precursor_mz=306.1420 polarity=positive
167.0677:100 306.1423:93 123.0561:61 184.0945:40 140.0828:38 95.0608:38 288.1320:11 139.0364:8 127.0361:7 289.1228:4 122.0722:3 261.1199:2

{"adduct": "[M+H]+", "formula": "C16H17F2N3O", "name": "N-{[1-(2,4-difluorophenyl)cyclopropyl]methyl}-2-(5-methyl-1H-pyrazol-3-yl)acetamide", "smiles": "Cc1cc(CC(=O)NCC2(c3ccc(F)cc3F)CC2)n[nH]1", "instrument": "Bruker timsTOF Pro 2", "collision_energy": "20 eV", "ccs": "170.5"}
